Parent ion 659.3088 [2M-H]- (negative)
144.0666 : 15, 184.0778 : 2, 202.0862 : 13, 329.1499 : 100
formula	C18H22N2O4
fragments	329.1499 C18H21N2O4-; 144.0666 C6H10NO3-
smiles	CCn1cc(CC(=O)N2CCOC(CC(=O)O)C2)c2ccccc21
instrument	Bruker timsTOF Pro 2
collision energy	20/40/60 eV combined
ccs	253.2
